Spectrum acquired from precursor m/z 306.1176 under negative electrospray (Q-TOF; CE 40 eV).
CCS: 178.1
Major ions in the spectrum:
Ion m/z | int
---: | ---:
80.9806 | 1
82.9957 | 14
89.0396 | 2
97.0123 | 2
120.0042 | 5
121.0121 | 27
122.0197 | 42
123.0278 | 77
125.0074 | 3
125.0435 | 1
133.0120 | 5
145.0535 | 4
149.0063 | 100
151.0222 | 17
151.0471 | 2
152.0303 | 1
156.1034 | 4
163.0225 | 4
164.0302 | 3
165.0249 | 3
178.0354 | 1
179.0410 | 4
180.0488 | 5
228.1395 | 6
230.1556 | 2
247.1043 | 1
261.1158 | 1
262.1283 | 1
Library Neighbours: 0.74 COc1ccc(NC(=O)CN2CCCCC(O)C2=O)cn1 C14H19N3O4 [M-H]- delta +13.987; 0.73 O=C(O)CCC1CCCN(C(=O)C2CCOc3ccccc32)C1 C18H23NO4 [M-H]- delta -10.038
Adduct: [M-H]-
Formula: C16H21NO3S
Fragments: 149.0063 C8H5OS-, 123.0278 C7H7S-, 122.0197 C7H6S-
Groups: carboxylic acid, amide, thiophene
Smiles: O=C(O)CN(C(=O)C1CC1c1ccsc1)C1CCCCC1
